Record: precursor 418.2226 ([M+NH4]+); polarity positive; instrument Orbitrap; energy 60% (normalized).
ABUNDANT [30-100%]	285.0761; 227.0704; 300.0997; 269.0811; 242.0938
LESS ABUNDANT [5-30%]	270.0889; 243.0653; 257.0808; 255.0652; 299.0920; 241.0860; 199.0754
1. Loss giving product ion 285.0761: C7H19NO
2. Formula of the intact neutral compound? C23H28O6
3. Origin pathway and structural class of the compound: Shikimates and Phenylpropanoids; Lignans; Dibenzocyclooctadienes lignans
4. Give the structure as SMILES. COc1cc2c(c(OC)c1OC)-c1c(cc3c(c1OC)OCO3)CC(C)C(C)C2
5. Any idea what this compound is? Schisandrin B
